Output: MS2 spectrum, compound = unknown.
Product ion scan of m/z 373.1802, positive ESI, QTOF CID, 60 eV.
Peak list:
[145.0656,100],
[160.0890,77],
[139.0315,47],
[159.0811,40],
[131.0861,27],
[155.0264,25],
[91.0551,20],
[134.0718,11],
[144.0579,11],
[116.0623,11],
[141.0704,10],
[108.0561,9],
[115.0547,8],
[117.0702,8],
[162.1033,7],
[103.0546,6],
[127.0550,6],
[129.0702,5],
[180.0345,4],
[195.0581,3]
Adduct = [M+H]+
Formula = C20H25ClN4O
Smiles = Cc1cc(Cl)c2c(c1)C(NC1CCN(c3ncccn3)CC1)CCCO2
